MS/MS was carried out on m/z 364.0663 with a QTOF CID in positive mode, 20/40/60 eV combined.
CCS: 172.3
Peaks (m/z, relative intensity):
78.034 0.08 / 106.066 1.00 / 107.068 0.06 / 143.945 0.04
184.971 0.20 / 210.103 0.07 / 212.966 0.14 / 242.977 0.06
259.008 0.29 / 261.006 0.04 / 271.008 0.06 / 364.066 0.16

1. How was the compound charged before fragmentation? [M+H]+
2. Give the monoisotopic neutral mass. 363.0582
3. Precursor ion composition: C16H19BrN3O2+
4. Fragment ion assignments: 259.008 C9H12BrN2O2+; 212.966 C7H6BrN2O+; 184.971 C6H6BrN2+; 106.066 C7H8N+; 78.034 C5H4N+
5. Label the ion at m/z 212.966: C7H6BrN2O+
6. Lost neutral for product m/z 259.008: C7H7N
7. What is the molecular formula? C16H18BrN3O2
8. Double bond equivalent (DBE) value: 9
9. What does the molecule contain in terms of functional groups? ester, pyridine, aryl bromide
10. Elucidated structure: CCOC(=O)c1nc(N(C)CCc2ccccn2)ccc1Br
